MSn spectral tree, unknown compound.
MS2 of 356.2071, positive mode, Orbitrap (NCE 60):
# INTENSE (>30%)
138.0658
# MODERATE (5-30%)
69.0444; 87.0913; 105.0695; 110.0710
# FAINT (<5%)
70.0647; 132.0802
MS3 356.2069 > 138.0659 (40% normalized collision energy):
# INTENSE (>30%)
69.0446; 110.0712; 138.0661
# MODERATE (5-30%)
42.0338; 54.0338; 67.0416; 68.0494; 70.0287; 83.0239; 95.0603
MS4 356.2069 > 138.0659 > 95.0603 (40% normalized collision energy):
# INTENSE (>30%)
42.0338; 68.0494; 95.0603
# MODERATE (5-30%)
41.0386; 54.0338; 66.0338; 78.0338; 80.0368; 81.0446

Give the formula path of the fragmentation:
C19H26N5O2+ -(C13H18N2O)-> C6H8N3O+ -(CHNO)-> C5H7N2+
- Which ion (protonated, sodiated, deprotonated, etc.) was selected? [M+H]+
- Which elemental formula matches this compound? C19H25N5O2
- Connectivity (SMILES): Cc1ccc(CC(=O)N2CCN(C(=O)Nc3cc(C)nn3C)CC2)cc1
